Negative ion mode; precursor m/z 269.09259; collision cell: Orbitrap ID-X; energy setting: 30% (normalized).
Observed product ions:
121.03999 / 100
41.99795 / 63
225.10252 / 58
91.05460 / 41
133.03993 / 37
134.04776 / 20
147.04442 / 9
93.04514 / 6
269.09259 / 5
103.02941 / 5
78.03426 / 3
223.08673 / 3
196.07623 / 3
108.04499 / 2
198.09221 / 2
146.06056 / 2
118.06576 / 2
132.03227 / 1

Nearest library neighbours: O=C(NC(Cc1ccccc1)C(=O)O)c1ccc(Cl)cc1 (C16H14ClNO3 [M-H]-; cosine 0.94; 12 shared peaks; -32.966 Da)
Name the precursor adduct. [M-H]-
Possible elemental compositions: C13H16F2N2S (-1.3 ppm), C15H14N2O3 (-2.1 ppm), C7H16ClFN6O2 (-3.2 ppm), C8H11FN8O2 (+3.6 ppm), C15H17ClF2 (+4.4 ppm); 13 CHNOPSFCl formulas within 5 ppm
Formula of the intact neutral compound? C15H14N2O3
Write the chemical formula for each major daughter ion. 225.10252 C14H13N2O-, 121.03999 C6H5N2O-, 41.99795 CNO-
Substructure-indicative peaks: 41.99795 = cyanate
Give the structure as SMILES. O=C(NC(Cc1ccccc1)C(=O)O)c1cccnc1
